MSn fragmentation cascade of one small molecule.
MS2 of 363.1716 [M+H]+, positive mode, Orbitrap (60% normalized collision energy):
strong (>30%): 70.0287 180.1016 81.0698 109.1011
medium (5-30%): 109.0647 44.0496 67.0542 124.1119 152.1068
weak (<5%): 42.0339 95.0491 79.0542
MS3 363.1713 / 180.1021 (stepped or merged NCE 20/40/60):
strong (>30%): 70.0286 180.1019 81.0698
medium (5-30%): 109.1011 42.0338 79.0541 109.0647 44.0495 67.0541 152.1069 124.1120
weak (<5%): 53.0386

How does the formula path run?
C19H24FN2O4+, minus C9H10FNO2 gives C10H14NO2+
1. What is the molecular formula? C19H23FN2O4
2. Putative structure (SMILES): CC(C(=O)Nc1ccc(F)cc1OCC)N1C(=O)C2CCCCC2C1=O
3. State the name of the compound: 2-(1,3-dioxo-octahydro-1H-isoindol-2-yl)-N-(2-ethoxy-4-fluorophenyl)propanamide
